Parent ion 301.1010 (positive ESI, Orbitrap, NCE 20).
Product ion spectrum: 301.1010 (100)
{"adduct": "[M+H]+", "neutral_mass": "300.0932", "formula": "C16H16N2O2S", "smiles": "CCOc1ccc(-c2c(C)sc3nc(=O)cc(C)n23)cc1"}
